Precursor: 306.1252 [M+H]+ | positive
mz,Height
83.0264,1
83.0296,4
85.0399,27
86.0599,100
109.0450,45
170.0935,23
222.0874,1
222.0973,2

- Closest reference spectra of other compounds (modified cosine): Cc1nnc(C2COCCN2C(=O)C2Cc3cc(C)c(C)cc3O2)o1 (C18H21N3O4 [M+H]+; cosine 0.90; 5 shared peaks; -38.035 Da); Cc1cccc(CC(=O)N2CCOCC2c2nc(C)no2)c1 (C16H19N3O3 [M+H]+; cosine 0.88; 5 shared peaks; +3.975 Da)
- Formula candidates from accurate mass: C15H16FN3O3 (+1.2 ppm), C15H19N3O2S (-6.1 ppm), C15H19ClF3N (+6.9 ppm), C10H22F2NO5P (-8.0 ppm); 42 CHNOPSFCl formulas within 10 ppm
- Proposed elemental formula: C15H16FN3O3
- To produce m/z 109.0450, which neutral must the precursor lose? C8H11N3O3
- Any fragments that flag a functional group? 109.0450 = fluorobenzyl
- SMILES: C(C(=O)N1CCOCC1c1nnc(C)o1)c1ccc(F)cc1
- MS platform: Bruker timsTOF Pro 2
- Which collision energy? 20/40/60 eV combined
- CCS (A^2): 166.1
